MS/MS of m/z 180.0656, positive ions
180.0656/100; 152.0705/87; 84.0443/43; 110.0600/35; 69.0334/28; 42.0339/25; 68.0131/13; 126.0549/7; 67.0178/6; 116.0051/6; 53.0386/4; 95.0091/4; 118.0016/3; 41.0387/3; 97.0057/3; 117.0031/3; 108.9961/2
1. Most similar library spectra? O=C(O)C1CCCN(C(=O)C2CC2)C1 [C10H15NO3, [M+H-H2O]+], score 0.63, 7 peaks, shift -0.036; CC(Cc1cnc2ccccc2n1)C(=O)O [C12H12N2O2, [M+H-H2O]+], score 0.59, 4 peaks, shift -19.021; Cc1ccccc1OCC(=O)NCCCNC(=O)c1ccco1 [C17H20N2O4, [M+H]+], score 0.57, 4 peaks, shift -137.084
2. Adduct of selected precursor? [M+H-H2O]+
3. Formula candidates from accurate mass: C9H11NO4 (+0.4 ppm), C7H13F2NOS (+1.5 ppm)
4. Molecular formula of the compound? C9H11NO4
5. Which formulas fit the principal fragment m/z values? 152.0705 C8H10NO2+; 126.0549 C6H8NO2+; 110.0600 C6H8NO+; 84.0443 C4H6NO+; 41.0387 C3H5+
6. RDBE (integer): 5
7. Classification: Organic acids and derivatives > Carboxylic acids and derivatives
8. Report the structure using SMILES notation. Cc1cc(O)cc(=O)n1C(C)C(=O)O
9. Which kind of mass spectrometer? Orbitrap ID-X, MSn scans merged into one pseudo-MS2
10. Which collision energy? merged NCE 20/30/40/60
